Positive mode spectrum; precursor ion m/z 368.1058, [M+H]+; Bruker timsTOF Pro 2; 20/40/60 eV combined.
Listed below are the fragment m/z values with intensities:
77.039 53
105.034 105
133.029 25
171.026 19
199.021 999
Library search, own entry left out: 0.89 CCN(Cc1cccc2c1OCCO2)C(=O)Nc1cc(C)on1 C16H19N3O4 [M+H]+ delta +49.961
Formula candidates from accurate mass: C16H15F2N3O5 (+1.5 ppm), C21H18ClNO3 (+2.7 ppm), C16H18FN3O4S (-4.6 ppm); 120 CHNOPSFCl formulas within 10 ppm
Which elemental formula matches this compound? C16H15F2N3O5
Detected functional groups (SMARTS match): amide, benzene ring, morpholine
Inferred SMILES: Cc1noc(C2COCCN2C(=O)c2ccc3c(c2C)OC(F)(F)O3)n1
